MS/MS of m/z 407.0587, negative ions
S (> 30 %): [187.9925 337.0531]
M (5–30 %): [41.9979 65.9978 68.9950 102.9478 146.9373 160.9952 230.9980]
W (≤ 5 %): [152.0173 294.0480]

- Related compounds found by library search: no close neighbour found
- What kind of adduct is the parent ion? [M-H]-
- Neutral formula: C15H10F6N4O3
- What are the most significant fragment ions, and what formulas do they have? 337.0531 C12H7F6N4O-, 41.9979 CNO-
- SMILES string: Cc1ccc(-n2c3c(c(=O)[nH]c2=O)C(C(F)(F)F)(C(F)(F)F)NC(=O)N3)cc1
- Instrument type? Orbitrap ID-X
- Which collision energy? 45% (normalized)
